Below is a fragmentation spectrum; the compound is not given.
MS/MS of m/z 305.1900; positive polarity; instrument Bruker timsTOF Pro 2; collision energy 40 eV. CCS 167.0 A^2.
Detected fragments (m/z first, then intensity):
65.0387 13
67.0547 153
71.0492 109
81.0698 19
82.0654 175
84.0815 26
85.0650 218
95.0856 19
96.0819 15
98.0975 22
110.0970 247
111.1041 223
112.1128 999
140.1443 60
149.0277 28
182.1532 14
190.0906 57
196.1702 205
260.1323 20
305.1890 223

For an [M+H]+ ion, the uncharged species has mass 305.1900 - 1.0073 = 304.1827 Da.
Elemental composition C14H28N2O3S (+2.2 ppm, RDBE 2), picked from 14 formulas within 10 ppm.
The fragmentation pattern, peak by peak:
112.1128 C7H14N+, loss of C7H15NO3S
111.1041 C7H13N+, loss of C7H16NO3S
110.0970 C7H12N+, loss of C7H17NO3S
85.0650 C5H9O+, loss of C9H20N2O2S
82.0654 C5H8N+, loss of C9H21NO3S
71.0492 C4H7O+, loss of C10H22N2O2S
67.0547 C5H7+, loss of C9H22N2O3S
Here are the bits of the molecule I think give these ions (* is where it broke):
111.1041 *CCC1CCN(*)CC1
110.0970 *CCC1CCN(*)CC1
85.0650 *CC1CCCO1
82.0654 *C1CCN(*)CC1
The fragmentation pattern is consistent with CN(C)CCC1CCN(S(=O)(=O)CC2CCCO2)CC1, formula C14H28N2O3S.
